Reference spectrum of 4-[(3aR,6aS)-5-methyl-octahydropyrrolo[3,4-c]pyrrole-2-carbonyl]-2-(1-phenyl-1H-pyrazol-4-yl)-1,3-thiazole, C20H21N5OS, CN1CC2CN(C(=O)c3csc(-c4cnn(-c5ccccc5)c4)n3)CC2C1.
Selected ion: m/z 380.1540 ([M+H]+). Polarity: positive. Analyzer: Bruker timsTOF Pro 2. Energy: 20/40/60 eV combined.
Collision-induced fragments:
strong (>30%): 254.039 [C13H8N3OS+] 380.156 [C20H22N5OS+]
medium (5-30%): 169.064 182.072 226.044 [C12H8N3S+] 256.055 [C13H10N3OS+]
weak (<5%): 125.108 [C7H13N2+] 240.060
Collision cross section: 202.8
